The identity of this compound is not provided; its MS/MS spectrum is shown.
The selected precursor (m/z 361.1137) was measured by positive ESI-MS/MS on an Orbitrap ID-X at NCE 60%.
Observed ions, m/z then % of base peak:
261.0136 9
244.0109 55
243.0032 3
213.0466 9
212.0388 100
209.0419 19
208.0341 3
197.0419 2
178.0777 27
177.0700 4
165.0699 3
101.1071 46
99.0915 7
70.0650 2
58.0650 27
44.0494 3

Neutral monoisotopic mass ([M+H]+): 361.1137 - 1.0073 = 360.1064 Da
Accurate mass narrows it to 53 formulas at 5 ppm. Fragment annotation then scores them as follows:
C19H21ClN2OS +0.3 ppm, 100%
C18H21N2O2PS +0.8 ppm, 100%
C14H18F2N4O3S -1.0 ppm, 91%
C14H16ClF3N6 -3.6 ppm, 67%
Fragment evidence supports C19H21ClN2OS and C18H21N2O2PS equally; accepted formula C19H21ClN2OS at +0.3 ppm with RDBE 10.
So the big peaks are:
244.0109 C14H9ClS+, loss of C5H13N2O
212.0388 C14H9Cl+, loss of C5H13N2OS
178.0777 C14H10+, loss of C5H12ClN2OS
101.1071 C5H13N2+, loss of C14H9ClOS
58.0650 C3H8N+, loss of C16H14ClNOS
For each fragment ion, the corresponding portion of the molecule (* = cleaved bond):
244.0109 *C1Cc2ccccc2[S+](*)c2ccc(Cl)cc21
101.1071 *N1CCN(C)CC1
Spectrum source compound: CN1CCN(C2Cc3ccccc3[S+]([O-])c3ccc(Cl)cc32)CC1, C19H21ClN2OS.
